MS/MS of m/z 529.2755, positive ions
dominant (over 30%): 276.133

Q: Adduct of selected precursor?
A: [2M+Na]+
Q: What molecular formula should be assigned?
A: C12H19N3O3
Q: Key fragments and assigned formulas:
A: 276.133 C12H19N3NaO3+
Q: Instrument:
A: Bruker timsTOF Pro 2
Q: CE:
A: 20/40/60 eV combined
Q: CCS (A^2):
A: 227.8
